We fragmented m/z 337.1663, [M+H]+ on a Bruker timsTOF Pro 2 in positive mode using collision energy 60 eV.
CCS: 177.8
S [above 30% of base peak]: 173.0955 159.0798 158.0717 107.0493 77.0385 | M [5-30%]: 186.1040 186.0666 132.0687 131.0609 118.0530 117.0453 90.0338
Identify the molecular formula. C19H20N4O2. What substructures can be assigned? amide, phenol, benzene ring. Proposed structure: Cc1nnc(-c2ccc(C(=O)NCCCc3ccc(O)cc3)cc2)[nH]1.
